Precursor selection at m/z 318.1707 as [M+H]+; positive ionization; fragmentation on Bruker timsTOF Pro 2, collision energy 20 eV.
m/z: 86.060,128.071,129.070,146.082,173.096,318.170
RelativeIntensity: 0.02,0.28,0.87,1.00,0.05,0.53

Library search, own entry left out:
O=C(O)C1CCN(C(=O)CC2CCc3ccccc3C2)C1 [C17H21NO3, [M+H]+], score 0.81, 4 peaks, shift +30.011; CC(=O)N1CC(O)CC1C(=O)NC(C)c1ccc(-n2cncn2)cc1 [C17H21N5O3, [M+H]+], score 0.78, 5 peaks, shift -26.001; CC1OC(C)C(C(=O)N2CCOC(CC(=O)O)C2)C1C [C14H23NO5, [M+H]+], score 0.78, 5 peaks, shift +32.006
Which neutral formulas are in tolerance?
C18H23NO4 (+2.3 ppm), C12H25F2NO6 (-5.0 ppm), C19H24FNS (+6.5 ppm); 26 CHNOPSFCl formulas within 10 ppm
What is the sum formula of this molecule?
C18H23NO4
Putative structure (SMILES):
O=C(O)CC1CN(C(=O)CC2CCc3ccccc3C2)CCO1
